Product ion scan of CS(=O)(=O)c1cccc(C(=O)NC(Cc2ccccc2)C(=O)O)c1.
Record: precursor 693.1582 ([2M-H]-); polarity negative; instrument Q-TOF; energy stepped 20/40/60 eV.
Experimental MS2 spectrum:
Peak m/z | relative abundance
----- | -----
155.0171 | 13.9
198.0228 | 4.5
302.0854 | 37.6
346.0750 | 100.0
CCS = 247.5
